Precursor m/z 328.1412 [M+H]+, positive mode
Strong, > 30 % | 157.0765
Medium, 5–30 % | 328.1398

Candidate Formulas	C16H17N5O3 (+2.4 ppm), C14H19F2N5S (+3.1 ppm), C11H18ClN9O (+5.0 ppm), C13H21N5O3S (-7.9 ppm), C9H22N5O6P (+9.6 ppm); 42 CHNOPSFCl formulas within 10 ppm
Formula	C16H17N5O3
Precursor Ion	C16H18N5O3+
Fragments	157.0765 C10H9N2+
Rdbe	11
Name	3-(2,5-dioxoimidazolidin-4-yl)-N-{[4-(1H-pyrazol-5-yl)phenyl]methyl}propanamide
Smiles	O=C(CCC1NC(=O)NC1=O)NCc1ccc(-c2ccn[nH]2)cc1
Instrument	Bruker timsTOF Pro 2
Collision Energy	20 eV
Ccs	171.9
